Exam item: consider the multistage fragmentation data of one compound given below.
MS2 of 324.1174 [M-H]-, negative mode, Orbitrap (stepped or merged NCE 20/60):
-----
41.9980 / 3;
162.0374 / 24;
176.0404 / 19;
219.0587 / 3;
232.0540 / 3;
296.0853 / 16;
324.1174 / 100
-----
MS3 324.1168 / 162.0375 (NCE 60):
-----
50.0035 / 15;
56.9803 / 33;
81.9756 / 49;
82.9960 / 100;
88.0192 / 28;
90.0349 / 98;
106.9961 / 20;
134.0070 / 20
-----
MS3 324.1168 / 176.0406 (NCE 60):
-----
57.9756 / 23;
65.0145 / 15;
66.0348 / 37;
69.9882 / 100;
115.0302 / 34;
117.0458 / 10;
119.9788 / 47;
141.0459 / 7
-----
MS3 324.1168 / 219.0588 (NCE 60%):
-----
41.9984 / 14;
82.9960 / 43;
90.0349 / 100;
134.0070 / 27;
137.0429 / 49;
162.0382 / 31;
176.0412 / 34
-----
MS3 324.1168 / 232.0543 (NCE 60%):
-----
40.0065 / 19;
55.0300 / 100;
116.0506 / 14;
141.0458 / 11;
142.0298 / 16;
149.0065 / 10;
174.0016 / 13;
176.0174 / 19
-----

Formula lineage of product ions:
C18H18N3OS-, minus C9H10NO gives C9H8N2S-
C18H18N3OS-, minus C7H7N gives C11H11N2OS-
C18H18N3OS-, minus C7H8 gives C11H10N3OS-
Formula: C18H19N3OS
Smiles: Cn1c(NCc2ccccc2)nc2sc3c(c2c1=O)CCCC3
